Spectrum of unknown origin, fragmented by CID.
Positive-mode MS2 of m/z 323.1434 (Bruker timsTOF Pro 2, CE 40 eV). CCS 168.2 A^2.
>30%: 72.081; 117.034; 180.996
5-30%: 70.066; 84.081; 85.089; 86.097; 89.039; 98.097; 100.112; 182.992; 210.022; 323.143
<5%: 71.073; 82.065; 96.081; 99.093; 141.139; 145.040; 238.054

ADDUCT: [M+H]+
FORMULA: C16H22N2O3S
SMILES: CCC1CN(C)CCCN1S(=O)(=O)c1cccc2ccoc12
NAME: 1-(1-benzofuran-7-sulfonyl)-2-ethyl-4-methyl-1,4-diazepane
